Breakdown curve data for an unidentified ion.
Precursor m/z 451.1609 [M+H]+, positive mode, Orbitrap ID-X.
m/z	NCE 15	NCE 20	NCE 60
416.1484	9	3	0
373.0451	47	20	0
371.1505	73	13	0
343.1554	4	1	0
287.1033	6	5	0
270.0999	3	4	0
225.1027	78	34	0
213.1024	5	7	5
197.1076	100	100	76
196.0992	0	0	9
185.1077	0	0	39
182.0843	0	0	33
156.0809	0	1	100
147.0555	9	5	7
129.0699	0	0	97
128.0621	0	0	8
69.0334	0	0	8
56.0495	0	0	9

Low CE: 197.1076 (C13H13N2+) most intense. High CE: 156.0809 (C11H10N+) most intense.
Major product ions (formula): 371.1505 C22H19N4O2+; 225.1027 C14H13N2O+; 197.1076 C13H13N2+; 185.1077 C12H13N2+; 182.0843 C12H10N2+; 156.0809 C11H10N+
Neutral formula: C23H22N4O6
Which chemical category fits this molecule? Benzodiazines
2D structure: CC1(C)C(=O)N2c3ccccc3C(O)(CC(C(=O)O)n3cnc4ccccc4c3=O)C2N1O
